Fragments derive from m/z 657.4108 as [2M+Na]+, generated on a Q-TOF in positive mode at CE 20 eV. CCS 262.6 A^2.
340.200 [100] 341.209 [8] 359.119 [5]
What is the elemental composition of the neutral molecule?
C18H27N3O2
Label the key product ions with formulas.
340.200 C18H27N3NaO2+
